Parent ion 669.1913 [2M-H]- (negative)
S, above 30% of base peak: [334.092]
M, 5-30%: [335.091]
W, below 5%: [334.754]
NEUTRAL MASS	335.0991
FORMULA	C17H18FNO3S
FRAGMENTS	334.092 C17H17FNO3S-
RDBE	9
INSTRUMENT	Bruker timsTOF Pro 2
COLLISION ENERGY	20 eV
CCS	249.2
